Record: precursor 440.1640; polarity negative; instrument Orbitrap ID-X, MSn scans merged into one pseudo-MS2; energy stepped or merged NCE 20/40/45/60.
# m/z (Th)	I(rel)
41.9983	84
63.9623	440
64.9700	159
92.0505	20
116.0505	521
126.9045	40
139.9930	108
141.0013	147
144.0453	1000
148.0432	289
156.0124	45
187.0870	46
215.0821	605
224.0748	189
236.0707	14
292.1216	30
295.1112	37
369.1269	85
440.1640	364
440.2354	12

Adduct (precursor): [M-H]-
From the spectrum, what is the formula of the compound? C23H27N3O4S
Which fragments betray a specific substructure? 41.9983 = cyanate
Structural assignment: CCNC(=O)C1Cc2ccccc2N1C(=O)c1ccc(S(=O)(=O)N2CCCCC2)cc1
